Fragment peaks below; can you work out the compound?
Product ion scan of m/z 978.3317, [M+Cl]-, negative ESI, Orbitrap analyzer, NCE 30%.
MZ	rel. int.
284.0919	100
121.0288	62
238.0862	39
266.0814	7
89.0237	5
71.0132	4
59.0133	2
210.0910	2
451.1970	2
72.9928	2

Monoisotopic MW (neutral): 943.3626. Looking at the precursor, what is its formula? C50H57ClNO17-. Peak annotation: 284.0919 C16H14NO4-, 266.0814 C16H12NO3-, 89.0237 C3H5O3-, 71.0132 C3H3O2-. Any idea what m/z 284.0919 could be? C16H14NO4-. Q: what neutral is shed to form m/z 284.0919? C34H43ClO13. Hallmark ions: 59.0133 = acetate or sugar cross-ring ion. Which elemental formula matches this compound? C50H57NO17. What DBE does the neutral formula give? 23. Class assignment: Lipids and lipid-like molecules > Prenol lipids. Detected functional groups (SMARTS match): ester, amide, ketone, alcohol, glycoside, benzene ring. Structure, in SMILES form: CC(=O)OC12COC1CC(OC1OCC(O)C(O)C1O)C1(C)C(=O)C(O)C3=C(C)C(OC(=O)C(O)C(NC(=O)c4ccccc4)c4ccccc4)CC(O)(C(OC(=O)c4ccccc4)C21)C3(C)C. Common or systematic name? 10-Deacetyl-7-xylosyl Paclitaxel.
